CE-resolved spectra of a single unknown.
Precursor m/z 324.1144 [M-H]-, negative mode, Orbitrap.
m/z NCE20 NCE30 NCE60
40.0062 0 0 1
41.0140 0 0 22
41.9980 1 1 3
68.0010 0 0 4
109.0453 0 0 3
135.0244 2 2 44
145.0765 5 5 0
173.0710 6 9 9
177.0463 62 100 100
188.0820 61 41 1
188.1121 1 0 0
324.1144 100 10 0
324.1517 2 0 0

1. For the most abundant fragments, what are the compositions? 188.0820 C10H10N3O-; 41.0140 CHN2-
2. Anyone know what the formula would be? C18H16FN3O2
3. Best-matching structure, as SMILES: n1nc(NC(=O)Cc2ccc(F)cc2)oc1-c1cc(C)ccc1C
